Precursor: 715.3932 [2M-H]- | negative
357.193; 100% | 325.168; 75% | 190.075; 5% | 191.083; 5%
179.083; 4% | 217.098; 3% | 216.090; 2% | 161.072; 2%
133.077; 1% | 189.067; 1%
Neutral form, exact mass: 358.2005. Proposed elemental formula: C19H26N4O3. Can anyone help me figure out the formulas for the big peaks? 357.193 C19H25N4O3-; 325.168 C18H21N4O2-; 217.098 C12H13N2O2-; 191.083 C10H11N2O2-; 179.083 C9H11N2O2-. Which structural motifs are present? amide, methoxy, pyridine, pyrrolidine, imidazole. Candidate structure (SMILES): COC1CC(c2nc(C)c(C)[nH]2)N(C(=O)c2cc(O)nc(C(C)C)c2)C1. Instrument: Bruker timsTOF Pro 2. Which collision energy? 20/40/60 eV combined. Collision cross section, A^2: 273.8.
